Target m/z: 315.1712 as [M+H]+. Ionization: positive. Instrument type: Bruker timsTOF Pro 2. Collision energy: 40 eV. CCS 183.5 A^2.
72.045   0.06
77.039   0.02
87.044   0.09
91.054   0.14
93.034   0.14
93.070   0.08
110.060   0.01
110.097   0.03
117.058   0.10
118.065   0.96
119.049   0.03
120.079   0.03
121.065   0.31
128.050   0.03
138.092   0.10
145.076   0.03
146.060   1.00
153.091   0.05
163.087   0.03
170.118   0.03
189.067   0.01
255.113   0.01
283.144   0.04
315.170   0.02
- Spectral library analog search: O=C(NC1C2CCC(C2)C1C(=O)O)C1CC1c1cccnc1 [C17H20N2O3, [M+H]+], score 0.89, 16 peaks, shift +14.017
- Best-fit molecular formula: C18H22N2O3
- Compound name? methyl 3-[2-(pyridin-3-yl)cyclopropaneamido]bicyclo[2.2.1]heptane-2-carboxylate
- Translate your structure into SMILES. COC(=O)C1C2CCC(C2)C1NC(=O)C1CC1c1cccnc1
